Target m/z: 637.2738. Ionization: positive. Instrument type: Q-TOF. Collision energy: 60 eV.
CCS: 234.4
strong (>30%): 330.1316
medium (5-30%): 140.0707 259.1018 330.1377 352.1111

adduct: [2M+Na]+
formula: C16H21NO5
groups: carboxylic acid, amide, benzene ring
smiles: O=C(O)CCNC(=O)c1ccccc1COC1CCOCC1
